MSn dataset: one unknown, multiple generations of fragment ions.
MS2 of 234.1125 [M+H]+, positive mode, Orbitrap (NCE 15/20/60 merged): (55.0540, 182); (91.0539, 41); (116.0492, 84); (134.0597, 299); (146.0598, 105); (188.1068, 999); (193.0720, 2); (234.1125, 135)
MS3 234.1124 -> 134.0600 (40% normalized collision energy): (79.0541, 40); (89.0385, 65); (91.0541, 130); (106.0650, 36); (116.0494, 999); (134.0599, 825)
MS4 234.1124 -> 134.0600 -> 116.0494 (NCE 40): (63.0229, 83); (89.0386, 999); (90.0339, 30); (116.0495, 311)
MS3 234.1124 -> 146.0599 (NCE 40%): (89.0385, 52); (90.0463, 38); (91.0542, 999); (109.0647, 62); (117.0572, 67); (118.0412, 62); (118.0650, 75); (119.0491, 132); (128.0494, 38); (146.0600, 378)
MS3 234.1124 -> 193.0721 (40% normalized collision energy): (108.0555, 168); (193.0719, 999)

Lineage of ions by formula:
C13H16NO3+ -(C5H8O2)-> C8H8NO+ -(H2O)-> C8H6N+
C13H16NO3+ -(C4H8O2)-> C9H8NO+
C13H16NO3+ -(C3H5)-> C10H11NO3+
What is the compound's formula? C13H15NO3
Predicted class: Carboxylic acids and derivatives
Molecular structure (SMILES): CC(C)C(C(=O)O)N1Cc2ccccc2C1=O
Title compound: (2R)-3-methyl-2-(1-oxo-2,3-dihydro-1H-isoindol-2-yl)butanoic acid
Which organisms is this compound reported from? Hericium erinaceus
